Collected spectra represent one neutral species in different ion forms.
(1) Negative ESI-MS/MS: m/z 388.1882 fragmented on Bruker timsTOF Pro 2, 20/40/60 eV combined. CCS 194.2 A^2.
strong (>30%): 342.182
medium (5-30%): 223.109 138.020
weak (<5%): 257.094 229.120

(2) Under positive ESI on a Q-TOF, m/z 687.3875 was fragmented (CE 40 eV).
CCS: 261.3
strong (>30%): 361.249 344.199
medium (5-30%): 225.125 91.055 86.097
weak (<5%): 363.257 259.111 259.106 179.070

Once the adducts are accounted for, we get 343.1900 from 388.1882 as [M+HCOO]-, 343.1901 from 687.3875 as [2M+H]+.
Q: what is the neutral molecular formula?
C19H25N3O3
Main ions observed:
from the [M+HCOO]- precursor, 342.182 C19H24N3O3-; 257.094 C14H13N2O3-; 223.109 C11H15N2O3-; 138.020 C6H4NO3-
Name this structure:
1-benzyl-5-oxo-N-[2-oxo-2-(piperidin-1-yl)ethyl]pyrrolidine-3-carboxamide
In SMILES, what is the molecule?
O=C(NCC(=O)N1CCCCC1)C1CC(=O)N(Cc2ccccc2)C1
